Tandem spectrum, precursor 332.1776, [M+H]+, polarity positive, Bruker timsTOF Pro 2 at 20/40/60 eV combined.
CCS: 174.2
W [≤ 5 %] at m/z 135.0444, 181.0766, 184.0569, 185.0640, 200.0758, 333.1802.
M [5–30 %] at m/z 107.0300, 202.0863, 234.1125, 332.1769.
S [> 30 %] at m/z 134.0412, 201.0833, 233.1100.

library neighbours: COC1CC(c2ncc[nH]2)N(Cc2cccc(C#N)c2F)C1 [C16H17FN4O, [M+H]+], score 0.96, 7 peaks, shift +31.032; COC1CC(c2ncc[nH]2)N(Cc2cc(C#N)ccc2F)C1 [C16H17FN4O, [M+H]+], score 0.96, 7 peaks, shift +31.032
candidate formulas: C18H22FN3O2 (+2.2 ppm), C13H23ClFN7 (+4.8 ppm), C21H21N3O (+5.6 ppm); 36 CHNOPSFCl formulas within 10 ppm
formula: C18H22FN3O2
groups: amide, methoxy, tertiary amine, nitrile, benzene ring, pyrrolidine, aryl fluoride
smiles: COC1CC(C(=O)N2CCCC2)N(Cc2ccc(F)cc2C#N)C1
